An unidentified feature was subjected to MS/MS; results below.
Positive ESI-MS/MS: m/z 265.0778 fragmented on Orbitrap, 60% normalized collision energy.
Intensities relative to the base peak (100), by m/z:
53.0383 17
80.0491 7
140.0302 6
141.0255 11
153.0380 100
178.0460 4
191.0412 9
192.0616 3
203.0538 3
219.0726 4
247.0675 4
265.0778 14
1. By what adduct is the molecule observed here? [M+H]+
2. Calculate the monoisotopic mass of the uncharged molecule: 264.0710
3. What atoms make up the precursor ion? C13H11F2N2O2+
4. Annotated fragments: 247.0675 C13H9F2N2O+; 219.0726 C12H9F2N2+; 191.0412 C10H5F2N2+
5. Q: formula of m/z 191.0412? C10H5F2N2+
6. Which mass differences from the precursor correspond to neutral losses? H2O (water) to 247.0675, CH2O2 (formic acid (or H2O + CO)) to 219.0726, C3H6O2 (C3H6O2 (methyl acetate or propionic acid)) to 191.0412
7. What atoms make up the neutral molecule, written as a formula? C13H10F2N2O2
8. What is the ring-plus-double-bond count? 9
9. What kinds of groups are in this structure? carboxylic acid, benzene ring, pyrazole, aryl fluoride
10. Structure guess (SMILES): OC(=O)c1nn(-c2ccc(F)c(F)c2)c2c1CCC2
